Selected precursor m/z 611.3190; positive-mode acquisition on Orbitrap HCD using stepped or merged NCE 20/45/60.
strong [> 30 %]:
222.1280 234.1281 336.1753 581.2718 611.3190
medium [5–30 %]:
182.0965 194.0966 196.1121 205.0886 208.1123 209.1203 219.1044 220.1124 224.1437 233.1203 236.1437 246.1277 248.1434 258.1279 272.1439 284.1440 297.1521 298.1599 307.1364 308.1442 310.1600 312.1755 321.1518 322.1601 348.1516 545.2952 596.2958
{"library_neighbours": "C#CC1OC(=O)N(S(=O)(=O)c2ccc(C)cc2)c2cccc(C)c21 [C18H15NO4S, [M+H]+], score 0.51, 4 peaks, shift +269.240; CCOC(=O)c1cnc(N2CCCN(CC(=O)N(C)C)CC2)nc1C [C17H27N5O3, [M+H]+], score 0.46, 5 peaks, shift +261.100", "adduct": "[M]+", "formula": "C42H44ClN2+", "smiles": "CCN1C(=CC=C2CCCC(C=CC3=[N+](CC)c4ccc5ccccc5c4C3(C)C)=C2Cl)C(C)(C)c2c1ccc1ccccc21"}
